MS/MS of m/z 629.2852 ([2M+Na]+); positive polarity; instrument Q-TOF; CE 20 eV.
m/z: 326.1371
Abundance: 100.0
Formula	C17H21NO4
Fragments	326.1371 C17H21NNaO4+
